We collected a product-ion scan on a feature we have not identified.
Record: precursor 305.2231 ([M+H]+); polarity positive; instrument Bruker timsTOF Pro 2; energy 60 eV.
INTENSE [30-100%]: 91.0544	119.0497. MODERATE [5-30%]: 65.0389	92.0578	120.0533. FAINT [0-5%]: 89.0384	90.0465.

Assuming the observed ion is [M+H]+, M is 305.2231 - 1.0073 = 304.2158 Da.
We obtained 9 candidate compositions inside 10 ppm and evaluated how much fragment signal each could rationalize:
C11H28N8S +0.2 ppm, 30%
C18H28N2O2 +2.5 ppm, 97%
C13H29ClN6 +5.3 ppm, 26%
Highest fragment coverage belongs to C18H28N2O2, which deviates by +2.5 ppm and has RDBE 6.
Main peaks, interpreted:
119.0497 C8H7O+, loss of C10H22N2O
91.0544 C7H7+, loss of C11H22N2O2; benzyl/tropylium
65.0389 C5H5+, loss of C13H24N2O2
Spectrum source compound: CC(C)C1(CO)CCN(Cc2cccc(C(=O)N(C)C)c2)C1, C18H28N2O2.
